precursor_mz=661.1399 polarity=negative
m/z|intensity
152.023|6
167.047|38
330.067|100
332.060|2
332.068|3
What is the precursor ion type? [2M-H]-
Write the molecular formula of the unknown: C14H13N5O3S
What's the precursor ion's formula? C28H25N10O6S2-
Which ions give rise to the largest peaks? 167.047 C7H7N2O3-
What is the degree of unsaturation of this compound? 11
Tentative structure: c1csc(-c2n[nH]c(CNc3ccc([N+](=O)[O-])c(OC)c3)n2)c1
MS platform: Bruker timsTOF Pro 2
Collision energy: 20/40/60 eV combined
CCS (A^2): 252.5
